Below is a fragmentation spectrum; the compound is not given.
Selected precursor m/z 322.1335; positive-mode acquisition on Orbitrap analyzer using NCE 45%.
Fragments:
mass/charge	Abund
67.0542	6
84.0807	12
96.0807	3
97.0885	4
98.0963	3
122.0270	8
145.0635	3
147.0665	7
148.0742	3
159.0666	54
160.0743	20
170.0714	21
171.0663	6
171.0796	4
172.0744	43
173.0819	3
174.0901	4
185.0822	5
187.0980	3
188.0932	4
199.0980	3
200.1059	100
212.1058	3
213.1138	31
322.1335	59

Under [M+H]+, neutral M equals 322.1335 - 1.0073 = 321.1262 Da.
23 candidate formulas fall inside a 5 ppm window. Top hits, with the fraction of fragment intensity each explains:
C12H13F2N9 +0.1 ppm, 100%
C14H16F5N3 -0.7 ppm, 91%
C14H19N5O2S +0.9 ppm, 100%
C9H14F3N9O -3.5 ppm, 81%
C11H17F6N3O -4.2 ppm, 89%
Equally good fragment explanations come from C14H19N5O2S and C12H13F2N9. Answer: C14H19N5O2S, with +0.9 ppm error and RDBE 8.
What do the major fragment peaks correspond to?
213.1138 C12H13N4+, loss of C2H7NO2S
172.0744 C9H8N4+, loss of C5H12NO2S
170.0714 C10H8N3+, loss of C4H12N2O2S
160.0743 C8H8N4+, loss of C6H12NO2S
159.0666 C8H7N4+, loss of C6H13NO2S
147.0665 C7H7N4+, loss of C7H13NO2S
122.0270 C3H8NO2S+, loss of C11H12N4
84.0807 C5H10N+, loss of C9H10N4O2S; tetrahydropyridinium (piperidine type)
67.0542 C5H7+, loss of C9H13N5O2S
Fragment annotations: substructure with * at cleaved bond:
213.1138 *C1CCCN(c2ncnc3cnccc23)C1
147.0665 *N(*)c1ncnc2cnccc12
122.0270 *C(*)N(C)S(C)(=O)=O
84.0807 *C1CCCN(*)C1
Result: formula C14H19N5O2S, SMILES CN(C1CCCN(c2ncnc3cnccc23)C1)S(C)(=O)=O
